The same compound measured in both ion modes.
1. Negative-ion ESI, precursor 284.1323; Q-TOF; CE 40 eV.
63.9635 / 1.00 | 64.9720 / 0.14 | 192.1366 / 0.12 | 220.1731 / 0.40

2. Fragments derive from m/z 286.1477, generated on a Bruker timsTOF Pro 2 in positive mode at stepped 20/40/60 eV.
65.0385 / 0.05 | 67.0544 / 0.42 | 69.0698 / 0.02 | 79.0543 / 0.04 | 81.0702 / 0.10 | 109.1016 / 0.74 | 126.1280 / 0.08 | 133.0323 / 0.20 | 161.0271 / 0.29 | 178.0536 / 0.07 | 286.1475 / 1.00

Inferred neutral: 285.1396 from 284.1323 as [M-H]-, 285.1404 from 286.1477 as [M+H]+
Anyone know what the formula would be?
C14H23NO3S
Which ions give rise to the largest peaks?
from the [M-H]- precursor, 64.9720 HO2S-, 63.9635 O2S-
Enter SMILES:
O=C(NC1CCC2(CC1)CC2)C1CCS(=O)(=O)CC1
